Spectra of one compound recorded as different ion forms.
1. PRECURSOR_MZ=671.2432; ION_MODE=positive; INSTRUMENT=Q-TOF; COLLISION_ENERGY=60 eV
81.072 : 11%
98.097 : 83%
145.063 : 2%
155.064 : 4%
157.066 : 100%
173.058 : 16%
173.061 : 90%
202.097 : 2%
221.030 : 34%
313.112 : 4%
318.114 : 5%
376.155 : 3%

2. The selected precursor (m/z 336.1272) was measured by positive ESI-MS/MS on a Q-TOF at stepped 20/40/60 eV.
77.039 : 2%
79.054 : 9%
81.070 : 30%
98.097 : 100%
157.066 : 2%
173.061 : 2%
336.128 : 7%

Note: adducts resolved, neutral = 335.1180 from 671.2432 as [2M+H]+, 335.1199 from 336.1272 as [M+H]+.
1. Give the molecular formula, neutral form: C17H21NO4S
2. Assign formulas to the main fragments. from the [M+H]+ precursor, 98.097 C6H12N+; 81.070 C6H9+; 79.054 C6H7+
3. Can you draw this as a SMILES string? C1(NS(=O)(=O)c2ccc(OC)c3ccccc23)CCCCC1O
